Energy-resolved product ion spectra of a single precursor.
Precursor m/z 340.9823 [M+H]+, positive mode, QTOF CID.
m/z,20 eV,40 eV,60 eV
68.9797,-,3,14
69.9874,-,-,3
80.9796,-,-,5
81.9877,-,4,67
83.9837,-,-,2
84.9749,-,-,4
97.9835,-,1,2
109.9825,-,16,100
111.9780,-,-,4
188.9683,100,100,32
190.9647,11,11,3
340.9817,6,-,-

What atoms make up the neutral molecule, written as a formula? C13H9ClN2O3S2
In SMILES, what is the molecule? CS(=O)(=O)c1cc(-c2nc(-c3cccc(Cl)c3)no2)cs1
